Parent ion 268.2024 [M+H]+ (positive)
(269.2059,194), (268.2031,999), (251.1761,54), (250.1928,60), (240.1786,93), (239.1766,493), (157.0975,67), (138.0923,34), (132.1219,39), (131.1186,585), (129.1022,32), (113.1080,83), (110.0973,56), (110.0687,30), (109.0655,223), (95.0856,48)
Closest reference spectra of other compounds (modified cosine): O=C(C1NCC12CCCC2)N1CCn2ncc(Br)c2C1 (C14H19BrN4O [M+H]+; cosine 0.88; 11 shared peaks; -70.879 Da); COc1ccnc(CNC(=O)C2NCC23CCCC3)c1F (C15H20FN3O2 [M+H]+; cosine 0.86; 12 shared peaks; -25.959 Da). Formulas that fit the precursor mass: C7H25N9S (-0.9 ppm), C14H25N3O2 (+1.7 ppm), C9H26ClN7 (+4.9 ppm), C7H22FN9O (+7.4 ppm); 5 CHNOPSFCl formulas within 10 ppm. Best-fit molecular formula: C14H25N3O2. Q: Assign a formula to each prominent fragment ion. 239.1766 C13H23N2O2+, 131.1186 C6H15N2O+, 109.0655 C7H9O+. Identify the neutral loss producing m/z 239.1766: CH3N. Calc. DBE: 4. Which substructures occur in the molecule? amide, alcohol, secondary amine, tertiary amine, piperazine. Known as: 2-(4-{2-azaspiro[3.4]octane-1-carbonyl}piperazin-1-yl)ethan-1-ol. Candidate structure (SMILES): O=C(C1NCC12CCCC2)N1CCN(CCO)CC1. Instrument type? Bruker timsTOF Pro 2. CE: 20 eV. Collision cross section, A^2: 167.9.
